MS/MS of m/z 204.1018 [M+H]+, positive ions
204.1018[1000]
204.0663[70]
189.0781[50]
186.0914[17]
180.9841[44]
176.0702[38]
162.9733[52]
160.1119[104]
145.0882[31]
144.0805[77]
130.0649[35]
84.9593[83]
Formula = C12H13NO2
Neutral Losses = CH3 (a methyl radical) to 189.0781, C2H4 (ethylene) to 176.0702, CO2 (carbon dioxide) to 160.1119, C2H4O2 (acetic acid) to 144.0805
Name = 2-(7-ethyl-1H-indol-3-yl)acetic acid
Smiles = CCc1cccc2c(CC(=O)O)c[nH]c12
Instrument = Orbitrap ID-X
Collision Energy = NCE 20%
